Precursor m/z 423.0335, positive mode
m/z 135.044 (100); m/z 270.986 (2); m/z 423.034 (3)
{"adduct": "[M+H]+", "formula": "C19H16Cl2N2O3S", "diagnostic_ions": "135.044 = methylenedioxybenzyl or methoxybenzoyl", "groups": "alcohol, thioether, benzene ring, imidazole, aryl chloride", "smiles": "OCc1cnc(SCc2ccc(Cl)cc2Cl)n1Cc1ccc2c(c1)OCO2", "instrument": "Orbitrap ID-X", "collision_energy": "NCE 20%"}
